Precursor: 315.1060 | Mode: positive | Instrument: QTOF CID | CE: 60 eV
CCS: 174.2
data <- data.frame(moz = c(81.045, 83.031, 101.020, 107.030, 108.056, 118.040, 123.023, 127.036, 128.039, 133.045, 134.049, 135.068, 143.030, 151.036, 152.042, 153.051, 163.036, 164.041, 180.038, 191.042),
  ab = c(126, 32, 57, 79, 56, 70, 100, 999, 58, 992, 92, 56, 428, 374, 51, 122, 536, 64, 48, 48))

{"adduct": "[M+H]+", "neutral_mass": "314.0979", "precursor_ion": "C16H13F2N4O+", "fragments": "151.036 C9H5F2+; 133.045 C9H6F+; 127.036 C7H5F2+", "formula": "C16H12F2N4O", "rdbe": "12", "groups": "benzene ring; pyrimidine; aryl fluoride", "smiles": "n1cncc(C)c1-c1noc(C2CC2c2ccc(F)cc2F)n1"}
